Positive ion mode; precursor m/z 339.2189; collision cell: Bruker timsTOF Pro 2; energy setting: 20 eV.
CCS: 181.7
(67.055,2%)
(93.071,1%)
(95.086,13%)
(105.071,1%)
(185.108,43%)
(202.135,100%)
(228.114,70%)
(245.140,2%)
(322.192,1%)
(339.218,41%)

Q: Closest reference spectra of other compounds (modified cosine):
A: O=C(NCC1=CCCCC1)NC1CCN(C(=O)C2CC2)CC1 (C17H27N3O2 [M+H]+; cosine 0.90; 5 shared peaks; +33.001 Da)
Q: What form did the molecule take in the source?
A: [M+H]+
Q: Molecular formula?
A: C20H26N4O
Q: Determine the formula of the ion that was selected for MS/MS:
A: C20H27N4O+
Q: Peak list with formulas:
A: 228.114 C13H14N3O+, 202.135 C12H16N3+, 185.108 C12H13N2+, 95.086 C7H11+
Q: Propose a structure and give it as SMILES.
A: C1(C(NC(=O)NCc2nccn2CCc2ccccc2)C2CC2)CC1
Q: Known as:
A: 3-(dicyclopropylmethyl)-1-{[1-(2-phenylethyl)-1H-imidazol-2-yl]methyl}urea
